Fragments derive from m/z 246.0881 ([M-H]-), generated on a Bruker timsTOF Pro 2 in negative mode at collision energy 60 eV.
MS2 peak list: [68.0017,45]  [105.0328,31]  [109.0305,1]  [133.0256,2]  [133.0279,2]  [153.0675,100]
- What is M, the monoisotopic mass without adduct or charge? 247.0957
- Deduce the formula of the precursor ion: C12H12N3O3-
- Assigned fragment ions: 153.0675 C7H9N2O2-, 68.0017 C2N2O-
- Elemental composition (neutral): C12H13N3O3
- Any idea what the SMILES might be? Oc1cncc(-c2noc(C3CCCCO3)n2)c1
- Molecule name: 5-[5-(oxan-2-yl)-1,2,4-oxadiazol-3-yl]pyridin-3-ol
